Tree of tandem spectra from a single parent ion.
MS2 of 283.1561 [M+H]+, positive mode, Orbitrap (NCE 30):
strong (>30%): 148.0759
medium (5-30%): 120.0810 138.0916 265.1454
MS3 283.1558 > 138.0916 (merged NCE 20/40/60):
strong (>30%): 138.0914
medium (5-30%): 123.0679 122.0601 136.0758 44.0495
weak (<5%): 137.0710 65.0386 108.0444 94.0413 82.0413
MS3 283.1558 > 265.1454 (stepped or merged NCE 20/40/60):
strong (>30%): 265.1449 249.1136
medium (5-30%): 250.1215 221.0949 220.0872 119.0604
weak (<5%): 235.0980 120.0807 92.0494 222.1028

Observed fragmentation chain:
C16H19N4O+ -(H2O)-> C16H17N4+
From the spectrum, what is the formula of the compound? C16H18N4O
Putative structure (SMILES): CN(C)c1cccc(C(=O)Nc2nccnc2C2CC2)c1
